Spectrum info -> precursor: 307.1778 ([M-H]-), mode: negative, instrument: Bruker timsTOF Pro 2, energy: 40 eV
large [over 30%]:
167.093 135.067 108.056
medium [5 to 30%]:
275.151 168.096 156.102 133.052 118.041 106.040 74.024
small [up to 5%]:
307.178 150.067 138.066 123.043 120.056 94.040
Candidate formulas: C15H24N4O3 (+0.8 ppm), C13H26F2N4S (+1.5 ppm), C15H32O2S2 (+2.3 ppm), C15H27ClF2N2 (+6.5 ppm); 15 CHNOPSFCl formulas within 10 ppm. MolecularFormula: C15H24N4O3. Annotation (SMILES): COC1CC(c2ncn[nH]2)N(C(=O)COC2CCCCC2)C1.
